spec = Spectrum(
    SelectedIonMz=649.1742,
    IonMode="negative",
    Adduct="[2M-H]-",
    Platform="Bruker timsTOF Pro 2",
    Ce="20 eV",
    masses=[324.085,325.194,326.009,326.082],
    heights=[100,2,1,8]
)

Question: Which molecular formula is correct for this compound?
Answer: C14H19N3O2S2
Question: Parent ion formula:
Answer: C28H37N6O4S4-
